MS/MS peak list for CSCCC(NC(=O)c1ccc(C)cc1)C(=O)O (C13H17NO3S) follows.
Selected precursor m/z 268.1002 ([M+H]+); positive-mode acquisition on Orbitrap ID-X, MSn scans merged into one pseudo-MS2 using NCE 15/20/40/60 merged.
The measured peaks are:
**big peaks, >30%** 119.0490 [C8H7O+] / 91.0541 [C7H7+] / 65.0385
**mid-size peaks, 5-30%** 222.0945 [C12H16NOS+] / 220.0969 [C12H14NO3+] / 174.0913 [C11H12NO+] / 109.0646 / 104.0524 [C4H10NS+] / 61.0106 [C2H5S+] / 56.0494 [C3H6N+]
**small peaks, <5%** 268.0998 [C13H18NO3S+] / 63.0229
